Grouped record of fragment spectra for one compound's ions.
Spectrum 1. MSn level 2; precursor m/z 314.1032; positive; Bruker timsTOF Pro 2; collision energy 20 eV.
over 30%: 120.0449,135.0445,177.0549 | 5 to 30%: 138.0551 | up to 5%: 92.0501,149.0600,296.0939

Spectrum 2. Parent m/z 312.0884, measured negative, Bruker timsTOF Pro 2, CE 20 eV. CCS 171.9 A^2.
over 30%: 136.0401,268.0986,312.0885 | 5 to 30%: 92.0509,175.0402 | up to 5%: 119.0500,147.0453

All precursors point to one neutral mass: 313.0959 from 314.1032 as [M+H]+, 313.0957 from 312.0884 as [M-H]-.
FORMULA	C17H15NO5
FRAGMENTS	from the [M-H]- precursor, 268.0986 C16H14NO3-; 175.0402 C10H7O3-; 147.0453 C9H7O2-; 136.0401 C7H6NO2-; 92.0509 C6H6N-
SMILES	O=C(CCc1ccc2c(c1)OCO2)Nc1ccccc1C(=O)O
